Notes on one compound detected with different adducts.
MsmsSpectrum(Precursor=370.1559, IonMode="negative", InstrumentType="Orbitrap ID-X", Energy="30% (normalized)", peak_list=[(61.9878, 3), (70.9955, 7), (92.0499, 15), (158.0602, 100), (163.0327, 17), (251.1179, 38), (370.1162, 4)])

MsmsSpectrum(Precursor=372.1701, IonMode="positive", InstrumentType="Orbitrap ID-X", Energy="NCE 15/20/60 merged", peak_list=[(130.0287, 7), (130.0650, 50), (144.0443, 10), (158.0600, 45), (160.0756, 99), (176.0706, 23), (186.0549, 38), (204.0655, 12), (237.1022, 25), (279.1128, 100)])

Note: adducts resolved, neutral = 371.1632 from 370.1559 as [M-H]-, 371.1628 from 372.1701 as [M+H]+.
FORMULA	C23H21N3O2
FRAGMENTS	from the [M-H]- precursor, 251.1179 C16H15N2O-; 92.0499 C6H6N-
SMILES	CC1(CC(=O)Nc2ccccc2)Nc2ccccc2C(=O)N1c1ccccc1
